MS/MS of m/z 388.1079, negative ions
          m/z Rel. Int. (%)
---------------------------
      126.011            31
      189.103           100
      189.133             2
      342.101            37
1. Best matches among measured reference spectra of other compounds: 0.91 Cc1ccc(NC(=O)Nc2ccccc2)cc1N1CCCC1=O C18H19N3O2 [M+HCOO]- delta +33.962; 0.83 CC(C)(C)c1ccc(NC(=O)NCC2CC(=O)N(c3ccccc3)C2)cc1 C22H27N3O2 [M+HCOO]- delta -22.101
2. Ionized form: [M+HCOO]-
3. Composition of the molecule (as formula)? C18H18ClN3O2
4. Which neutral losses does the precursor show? CH2O2 (formic acid from the adduct) to 342.101
5. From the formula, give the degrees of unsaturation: 11
6. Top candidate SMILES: O=C(Nc1ccc(C(=O)N2CCCC2)cc1)Nc1cccc(Cl)c1
7. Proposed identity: N-(3-chlorophenyl)-N'-[4-(1-pyrrolidinylcarbonyl)phenyl]urea
8. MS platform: Orbitrap ID-X
9. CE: 20% (normalized)
